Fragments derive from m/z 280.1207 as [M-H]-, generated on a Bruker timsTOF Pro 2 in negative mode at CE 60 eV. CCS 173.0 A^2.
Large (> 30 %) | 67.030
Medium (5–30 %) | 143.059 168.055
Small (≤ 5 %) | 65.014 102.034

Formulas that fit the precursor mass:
C15H15N5O (+1.1 ppm), C12H24FNOS2 (-1.3 ppm), C11H23NO5S (-6.1 ppm), C11H21ClFN3O2 (-9.4 ppm), C8H20N5O4P (+9.6 ppm); 18 CHNOPSFCl formulas within 10 ppm
Neutral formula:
C15H15N5O
Assign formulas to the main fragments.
168.055 C10H6N3-, 67.030 C3H3N2-, 65.014 C3HN2-
What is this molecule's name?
N-[2-(1H-imidazol-1-yl)ethyl]-5-phenyl-1H-pyrazole-3-carboxamide
Annotation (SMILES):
O=C(NCCn1ccnc1)c1cc(-c2ccccc2)[nH]n1
